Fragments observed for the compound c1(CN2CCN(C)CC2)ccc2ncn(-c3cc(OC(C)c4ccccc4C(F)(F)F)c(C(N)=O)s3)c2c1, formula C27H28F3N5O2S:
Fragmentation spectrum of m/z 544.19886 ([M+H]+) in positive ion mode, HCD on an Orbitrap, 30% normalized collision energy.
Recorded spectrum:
abundant (30-100%):
99.09175 [C5H11N2+]	444.09903 [C22H17F3N3O2S+]
less abundant (5-30%):
153.05121 [C9H7F2+]	173.05760 [C9H8F3+]	229.04359	255.02284 [C13H7N2O2S+]	271.04178	272.04944	273.03360
low abundance (0-5%):
300.06811	355.12253 [C18H19N4O2S+]	373.13290
